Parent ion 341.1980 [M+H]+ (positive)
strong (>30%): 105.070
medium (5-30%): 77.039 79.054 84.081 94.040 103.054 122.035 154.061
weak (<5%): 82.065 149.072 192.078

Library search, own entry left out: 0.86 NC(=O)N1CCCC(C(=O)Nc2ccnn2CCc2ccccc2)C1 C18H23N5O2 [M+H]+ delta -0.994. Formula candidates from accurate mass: C16H25FN4O3 (-1.0 ppm), C19H24N4O2 (+2.3 ppm), C11H29ClN8S (-5.1 ppm), C16H30F2O3S (+6.9 ppm); 37 CHNOPSFCl formulas within 10 ppm. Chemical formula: C19H24N4O2. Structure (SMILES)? COC(=O)c1ccc(NC2CCN(C(C)c3ccccc3)CC2)nn1. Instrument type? Bruker timsTOF Pro 2. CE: 60 eV. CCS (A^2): 180.1.
